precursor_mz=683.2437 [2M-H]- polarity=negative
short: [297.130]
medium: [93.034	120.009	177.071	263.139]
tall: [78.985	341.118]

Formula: C15H22N2O5S
Precursor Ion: C30H43N4O10S2-
Rdbe: 6
Smiles: CS(=O)(=O)N1CCCN(CCOc2cccc(C(=O)O)c2)CC1
Name: 3-[2-(4-methanesulfonyl-1,4-diazepan-1-yl)ethoxy]benzoic acid
Instrument: Bruker timsTOF Pro 2
Collision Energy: 60 eV
Ccs: 248.1
